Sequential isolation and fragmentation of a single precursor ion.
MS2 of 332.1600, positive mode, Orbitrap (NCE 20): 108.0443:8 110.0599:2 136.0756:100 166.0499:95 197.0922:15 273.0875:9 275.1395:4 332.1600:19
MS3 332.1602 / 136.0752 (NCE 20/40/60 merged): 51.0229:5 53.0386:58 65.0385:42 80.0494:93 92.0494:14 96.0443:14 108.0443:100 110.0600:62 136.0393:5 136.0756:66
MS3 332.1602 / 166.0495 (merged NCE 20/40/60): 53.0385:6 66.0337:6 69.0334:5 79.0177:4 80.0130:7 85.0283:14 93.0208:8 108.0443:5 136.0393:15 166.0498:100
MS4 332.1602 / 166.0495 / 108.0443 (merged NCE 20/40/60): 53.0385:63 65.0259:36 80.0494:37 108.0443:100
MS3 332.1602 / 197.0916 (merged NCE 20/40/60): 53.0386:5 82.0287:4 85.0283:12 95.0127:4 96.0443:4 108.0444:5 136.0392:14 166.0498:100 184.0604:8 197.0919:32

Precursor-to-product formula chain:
C17H22N3O4+, minus C9H12N2O3 gives C8H10NO+
C17H22N3O4+, minus C9H14N2O gives C8H8NO3+, minus C2H2O2 gives C6H6NO+
C17H22N3O4+, minus C8H9NO gives C9H13N2O3+
1. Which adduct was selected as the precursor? [M+H]+
2. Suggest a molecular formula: C17H21N3O4
3. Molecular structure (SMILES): COc1nc(OC)ccc1C(=O)N(C)Cc1cccnc1OCC
